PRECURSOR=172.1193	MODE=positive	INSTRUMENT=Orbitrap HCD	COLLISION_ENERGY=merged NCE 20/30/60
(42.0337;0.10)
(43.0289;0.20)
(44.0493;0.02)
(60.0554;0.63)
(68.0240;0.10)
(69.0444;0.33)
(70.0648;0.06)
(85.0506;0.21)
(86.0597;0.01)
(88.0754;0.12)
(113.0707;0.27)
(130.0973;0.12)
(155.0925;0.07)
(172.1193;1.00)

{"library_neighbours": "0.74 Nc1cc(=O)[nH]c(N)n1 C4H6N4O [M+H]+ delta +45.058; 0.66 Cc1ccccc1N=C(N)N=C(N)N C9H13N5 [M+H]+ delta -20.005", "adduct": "[M+H]+", "neutral_mass": "171.1120", "candidate_formulas": "C6H13N5O (+0.1 ppm)", "formula": "C6H13N5O", "fragments": "113.0707 C5H9N2O+, 69.0444 C3H5N2+, 60.0554 CH6N3+", "smiles": "N=C(N=C(N)N)N1CCOCC1"}
